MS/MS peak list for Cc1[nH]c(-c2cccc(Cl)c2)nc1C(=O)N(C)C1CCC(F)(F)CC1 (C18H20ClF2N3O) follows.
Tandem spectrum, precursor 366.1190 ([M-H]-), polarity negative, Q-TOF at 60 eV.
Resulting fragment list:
dominant (>30%): m/z 191.0384 [C10H8ClN2-] 248.0608 [C12H11ClN3O-]
intermediate (5-30%): m/z 155.0611 [C10H7N2-] 190.0302 211.0749 [C12H9N3O-] 274.0757 [C14H13ClN3O-]
minor (<5%): m/z 218.0238 [C11H7ClN2O-] 230.0486 [C12H9ClN3-]
